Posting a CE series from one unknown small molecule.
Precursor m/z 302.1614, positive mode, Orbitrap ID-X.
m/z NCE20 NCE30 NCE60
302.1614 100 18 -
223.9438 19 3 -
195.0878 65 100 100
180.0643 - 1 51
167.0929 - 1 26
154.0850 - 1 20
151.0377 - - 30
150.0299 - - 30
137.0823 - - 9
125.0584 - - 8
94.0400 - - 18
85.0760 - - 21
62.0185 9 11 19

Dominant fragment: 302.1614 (C15H20N5O2+) at low energy, 195.0878 (C8H11N4O2+) at high energy.
adduct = [M+H]+
fragments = 195.0878 C8H11N4O2+, 180.0643 C7H8N4O2+, 167.0929 C7H11N4O+, 154.0850 C6H10N4O+, 151.0377 C6H5N3O2+, 150.0299 C6H4N3O2+, 94.0400 C4H4N3+
formula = C15H19N5O2
smiles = COc1ncc(NC(=O)Nc2cccc(C)c2)c(N(C)C)n1
